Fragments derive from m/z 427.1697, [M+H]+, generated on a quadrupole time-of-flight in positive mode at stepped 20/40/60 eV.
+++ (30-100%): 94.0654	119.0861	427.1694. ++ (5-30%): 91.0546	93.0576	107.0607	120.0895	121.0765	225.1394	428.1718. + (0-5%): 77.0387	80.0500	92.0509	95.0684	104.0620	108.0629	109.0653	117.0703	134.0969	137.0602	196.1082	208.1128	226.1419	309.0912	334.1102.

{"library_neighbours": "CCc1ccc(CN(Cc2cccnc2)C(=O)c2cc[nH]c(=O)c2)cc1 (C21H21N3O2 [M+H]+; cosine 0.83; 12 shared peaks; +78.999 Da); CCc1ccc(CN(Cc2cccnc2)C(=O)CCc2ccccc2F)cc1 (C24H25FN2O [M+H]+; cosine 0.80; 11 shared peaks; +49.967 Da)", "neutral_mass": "426.1613", "formula": "C23H26N2O4S", "diagnostic_ions": "91.0546 = benzyl/tropylium", "rdbe": "12", "smiles": "CCc1ccc(CN(Cc2cccnc2)S(=O)(=O)c2cc(OC)ccc2OC)cc1"}
